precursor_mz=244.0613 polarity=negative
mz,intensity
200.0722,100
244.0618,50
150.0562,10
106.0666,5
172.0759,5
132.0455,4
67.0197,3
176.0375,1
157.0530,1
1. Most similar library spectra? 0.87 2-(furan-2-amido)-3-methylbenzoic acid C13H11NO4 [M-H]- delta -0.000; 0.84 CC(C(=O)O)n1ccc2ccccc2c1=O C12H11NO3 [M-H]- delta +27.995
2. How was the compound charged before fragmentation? [M-H]-
3. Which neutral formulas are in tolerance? C13H11NO4 (-0.9 ppm), C5H13ClFN5O3 (-2.1 ppm), C10H12FNO5 (-5.6 ppm), C6H16FN3O2S2 (+7.3 ppm), C6H16NO7P (+8.7 ppm); 17 CHNOPSFCl formulas within 10 ppm
4. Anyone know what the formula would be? C13H11NO4
5. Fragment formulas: 200.0722 C12H10NO2-; 150.0562 C8H8NO2-; 106.0666 C7H8N-
6. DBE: 9
7. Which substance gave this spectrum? 4-(furan-3-amido)-2-methylbenzoic acid
8. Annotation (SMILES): C(=O)(O)c1ccc(NC(=O)c2ccoc2)cc1C
9. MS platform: Bruker timsTOF Pro 2
10. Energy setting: 20 eV
11. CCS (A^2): 153.7
